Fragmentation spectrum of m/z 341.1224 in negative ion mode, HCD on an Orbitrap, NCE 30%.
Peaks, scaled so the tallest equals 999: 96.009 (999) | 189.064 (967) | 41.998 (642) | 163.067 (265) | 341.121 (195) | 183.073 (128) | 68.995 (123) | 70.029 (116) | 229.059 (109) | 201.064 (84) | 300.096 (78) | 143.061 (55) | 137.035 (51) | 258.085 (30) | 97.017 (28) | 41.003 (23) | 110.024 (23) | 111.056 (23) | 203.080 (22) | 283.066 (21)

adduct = [M-H]-
neutral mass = 342.1304
formula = C15H17F3N4O2
fragments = 300.096 C13H13F3N3O2-, 201.064 C9H8F3N2-, 189.064 C8H8F3N2-, 183.073 C9H9F2N2-, 163.067 C9H8FN2-, 70.029 C3H4NO-, 68.995 CF3-, 41.998 CNO-
diagnostic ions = 41.998 = cyanate
groups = amide; pyrazole; trifluoromethyl
smiles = Cc1cc(CNC(=O)Cn2nc(C(F)(F)F)c3c2CCCC3)on1
name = N-[(3-methyl-1,2-oxazol-5-yl)methyl]-2-[3-(trifluoromethyl)-4,5,6,7-tetrahydro-1H-indazol-1-yl]acetamide
